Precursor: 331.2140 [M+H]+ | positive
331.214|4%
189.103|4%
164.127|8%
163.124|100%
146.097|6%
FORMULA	C18H26N4O2
FRAGMENTS	189.103 C11H13N2O+; 163.124 C10H15N2+; 146.097 C10H12N+
GROUPS	amide; aniline nitrogen; urea; benzene ring; piperidine
NAME	N-(1-acetylpiperidin-4-yl)-1-methyl-2,3,4,5-tetrahydro-1H-1,4-benzodiazepine-4-carboxamide
SMILES	CC(=O)N1CCC(NC(=O)N2CCN(C)c3ccccc3C2)CC1
INSTRUMENT	Bruker timsTOF Pro 2
COLLISION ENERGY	20 eV
CCS	170.1
